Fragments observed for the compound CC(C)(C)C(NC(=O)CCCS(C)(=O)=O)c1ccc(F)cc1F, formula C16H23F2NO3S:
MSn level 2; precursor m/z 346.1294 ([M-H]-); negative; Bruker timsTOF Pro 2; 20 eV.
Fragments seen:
strong (>30%): 326.1240 [C16H21FNO3S-] 146.0278 [C5H8NO2S-] 346.1316 [C16H22F2NO3S-]
medium (5-30%): 78.9866 [CH3O2S-] 93.0019 [C2H5O2S-] 246.1306 306.1174 [C16H20NO3S-] 220.1148 [C13H15FNO-] 205.0904 [C9H17O3S-] 144.0120 [C5H6NO2S-]
